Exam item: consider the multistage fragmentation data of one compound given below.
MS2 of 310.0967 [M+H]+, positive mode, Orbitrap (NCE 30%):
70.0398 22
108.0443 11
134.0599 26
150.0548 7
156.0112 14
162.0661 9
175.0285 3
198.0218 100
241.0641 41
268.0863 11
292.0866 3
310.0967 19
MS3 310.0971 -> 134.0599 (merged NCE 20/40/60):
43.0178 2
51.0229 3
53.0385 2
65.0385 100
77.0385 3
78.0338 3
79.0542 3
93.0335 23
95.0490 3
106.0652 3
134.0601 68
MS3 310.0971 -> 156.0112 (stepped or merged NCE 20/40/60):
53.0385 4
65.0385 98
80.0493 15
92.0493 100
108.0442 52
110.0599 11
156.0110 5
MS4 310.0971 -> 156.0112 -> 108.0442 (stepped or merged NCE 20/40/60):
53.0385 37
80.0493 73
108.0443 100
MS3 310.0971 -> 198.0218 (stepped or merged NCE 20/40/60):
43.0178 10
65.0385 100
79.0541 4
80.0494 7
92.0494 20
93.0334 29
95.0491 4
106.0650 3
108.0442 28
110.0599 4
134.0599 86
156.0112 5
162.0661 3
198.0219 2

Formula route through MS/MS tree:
C12H16N5O3S+ -(C4H8N4O2S)-> C8H8NO+
C12H16N5O3S+ -(C6H10N4O)-> C6H6NO2S+ -(OS)-> C6H6NO+
C12H16N5O3S+ -(C4H8N4)-> C8H8NO3S+
{"formula": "C12H15N5O3S", "smiles": "CC(=O)Nc1ccc(S(=O)(=O)NCCn2cncn2)cc1"}
